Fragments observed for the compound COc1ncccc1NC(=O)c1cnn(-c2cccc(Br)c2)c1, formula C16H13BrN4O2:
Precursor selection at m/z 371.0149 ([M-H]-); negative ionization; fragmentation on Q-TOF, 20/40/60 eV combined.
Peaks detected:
tall (30-100%):
78.919 [Br-] 220.972 [C9H6BrN2-] 371.015 [C16H12BrN4O2-]
medium (5-30%):
108.033 [C5H4N2O-] 135.020 [C6H3N2O2-] 141.046 [C9H5N2-] 169.961 193.961 344.005
short (0-5%):
123.056 [C6H7N2O-] 311.978 338.990 [C15H8BrN4O-]
